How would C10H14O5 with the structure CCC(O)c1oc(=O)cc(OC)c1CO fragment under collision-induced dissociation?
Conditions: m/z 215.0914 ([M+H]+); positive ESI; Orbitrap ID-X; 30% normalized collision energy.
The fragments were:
mz=215.0914, I=0.679
mz=179.0703, I=0.262
mz=168.0417, I=0.055
mz=165.0546, I=0.048
mz=157.0493, I=0.084
mz=155.0336, I=0.080
mz=153.0545, I=0.049
mz=151.0753, I=0.100
mz=147.0439, I=0.083
mz=141.0544, I=1.000
mz=140.0467, I=0.045
mz=123.0801, I=0.052
mz=123.0438, I=0.093
mz=119.0490, I=0.045
mz=109.0644, I=0.047
mz=97.0646, I=0.074
mz=95.0489, I=0.051
mz=91.0540, I=0.093
mz=68.9968, I=0.229
mz=57.0333, I=0.553
